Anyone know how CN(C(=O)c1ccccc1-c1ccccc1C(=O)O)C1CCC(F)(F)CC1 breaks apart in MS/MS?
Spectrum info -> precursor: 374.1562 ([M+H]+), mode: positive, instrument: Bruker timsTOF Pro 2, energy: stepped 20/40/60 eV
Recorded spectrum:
> peak 77.0388 I=10 C6H5+
> peak 79.0545 I=22 C6H7+
> peak 99.0607 I=83 C6H8F+
> peak 152.0622 I=8 C12H8+
> peak 153.0702 I=14 C12H9+
> peak 156.0823 I=12 C8H11FNO+
> peak 176.0887 I=6 C8H12F2NO+
> peak 181.0653 I=34 C13H9O+
> peak 194.0968 I=14 C14H12N+
> peak 238.0867 I=28 C15H12NO2+
> peak 356.1465 I=100 C21H20F2NO2+
> peak 374.1567 I=19 C21H22F2NO3+
